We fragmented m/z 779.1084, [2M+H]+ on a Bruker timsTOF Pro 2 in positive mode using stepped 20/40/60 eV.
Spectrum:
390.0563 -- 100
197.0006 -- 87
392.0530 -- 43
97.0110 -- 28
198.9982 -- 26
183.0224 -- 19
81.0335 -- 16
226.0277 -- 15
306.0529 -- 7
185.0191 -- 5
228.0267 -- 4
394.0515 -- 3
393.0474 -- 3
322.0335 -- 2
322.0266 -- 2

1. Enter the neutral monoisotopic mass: 389.0489
2. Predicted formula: C19H16ClNO4S
3. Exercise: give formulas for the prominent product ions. 390.0563 C19H17ClNO4S+; 197.0006 C9H6ClO3+; 97.0110 C5H5S+
4. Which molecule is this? 8-chloro-N-[(furan-2-yl)methyl]-N-[(thiophen-2-yl)methyl]-2,3-dihydro-1,4-benzodioxine-6-carboxamide
5. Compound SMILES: O1CCOc2cc(C(=O)N(Cc3ccco3)Cc3cccs3)cc(Cl)c21
